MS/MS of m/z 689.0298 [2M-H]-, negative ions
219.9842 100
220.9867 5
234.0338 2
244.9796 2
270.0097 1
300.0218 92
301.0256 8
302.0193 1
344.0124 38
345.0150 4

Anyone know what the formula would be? C12H12ClN3O5S. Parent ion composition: C24H23Cl2N6O10S2-. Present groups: carboxylic acid; methoxy; sulfonamide; benzene ring; pyrazole; aryl chloride. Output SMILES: S(=O)(=O)(Nc1cc(C(=O)O)n(C)n1)c1ccc(OC)c(Cl)c1. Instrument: Bruker timsTOF Pro 2. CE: 40 eV. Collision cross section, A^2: 235.7.
